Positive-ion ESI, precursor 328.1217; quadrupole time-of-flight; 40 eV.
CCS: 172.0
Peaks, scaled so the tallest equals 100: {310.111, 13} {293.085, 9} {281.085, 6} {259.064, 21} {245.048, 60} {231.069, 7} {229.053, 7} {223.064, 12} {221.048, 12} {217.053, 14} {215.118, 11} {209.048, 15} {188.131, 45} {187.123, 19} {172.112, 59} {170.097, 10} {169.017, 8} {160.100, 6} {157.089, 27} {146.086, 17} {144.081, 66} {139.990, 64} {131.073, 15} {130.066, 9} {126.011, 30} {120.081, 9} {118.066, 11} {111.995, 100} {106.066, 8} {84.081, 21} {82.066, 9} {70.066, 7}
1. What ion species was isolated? [M+H]+
2. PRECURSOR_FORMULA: C18H19ClN3O+
3. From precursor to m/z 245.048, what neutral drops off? C5H9N
4. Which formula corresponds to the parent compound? C18H18ClN3O
5. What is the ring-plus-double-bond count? 11
6. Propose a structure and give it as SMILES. O=C(c1ccc(Cl)cn1)N1CC2CCCN2Cc2ccccc21
